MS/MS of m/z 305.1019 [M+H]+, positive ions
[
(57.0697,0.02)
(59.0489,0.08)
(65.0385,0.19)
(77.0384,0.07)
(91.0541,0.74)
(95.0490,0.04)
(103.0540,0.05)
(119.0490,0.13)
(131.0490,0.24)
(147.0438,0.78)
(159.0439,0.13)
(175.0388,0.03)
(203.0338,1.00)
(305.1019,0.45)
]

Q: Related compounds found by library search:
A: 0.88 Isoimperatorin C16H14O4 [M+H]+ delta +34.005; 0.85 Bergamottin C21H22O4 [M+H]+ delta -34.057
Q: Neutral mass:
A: 304.0947
Q: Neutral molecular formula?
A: C16H16O6
Q: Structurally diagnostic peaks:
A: 77.0384 = phenyl, 57.0697 = butyl cation
Q: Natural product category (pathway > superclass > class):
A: Shikimates and Phenylpropanoids > Coumarins > Furocoumarins
Q: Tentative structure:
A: CC(C)(O)C(O)COc1c2ccoc2cc2oc(=O)ccc12
Q: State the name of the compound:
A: Oxypeucedanin
Q: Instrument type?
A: Orbitrap ID-X, MSn scans merged into one pseudo-MS2
Q: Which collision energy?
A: merged NCE 20/30/40/60
